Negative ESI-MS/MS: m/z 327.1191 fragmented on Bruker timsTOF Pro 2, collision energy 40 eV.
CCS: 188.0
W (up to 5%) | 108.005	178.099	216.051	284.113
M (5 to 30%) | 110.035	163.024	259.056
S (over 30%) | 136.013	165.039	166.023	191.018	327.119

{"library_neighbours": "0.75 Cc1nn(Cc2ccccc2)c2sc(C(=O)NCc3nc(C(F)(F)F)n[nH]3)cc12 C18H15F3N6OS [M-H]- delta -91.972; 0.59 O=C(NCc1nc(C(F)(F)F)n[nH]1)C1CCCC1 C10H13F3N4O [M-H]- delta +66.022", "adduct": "[M-H]-", "neutral_mass": "328.1259", "formula": "C13H15F3N6O", "precursor_ion": "C13H14F3N6O-", "smiles": "O=C(NCc1nc(C(F)(F)F)n[nH]1)c1ccnn1C1CCCC1", "name": "1-cyclopentyl-N-{[3-(trifluoromethyl)-1H-1,2,4-triazol-5-yl]methyl}-1H-pyrazole-5-carboxamide"}
